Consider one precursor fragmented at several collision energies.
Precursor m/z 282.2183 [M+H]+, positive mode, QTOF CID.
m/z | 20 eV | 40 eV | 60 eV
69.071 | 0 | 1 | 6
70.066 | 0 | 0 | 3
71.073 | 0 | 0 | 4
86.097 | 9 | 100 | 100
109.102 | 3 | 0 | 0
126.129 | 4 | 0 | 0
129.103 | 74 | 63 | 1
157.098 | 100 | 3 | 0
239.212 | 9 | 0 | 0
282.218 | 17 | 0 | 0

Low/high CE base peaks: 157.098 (C7H13N2O2+) / 86.097 (C5H12N+).
Formula	C15H27N3O2
Smiles	CC(C)(C)C(NC(N)=O)C(=O)N1CC(C)(C)C1C1CC1
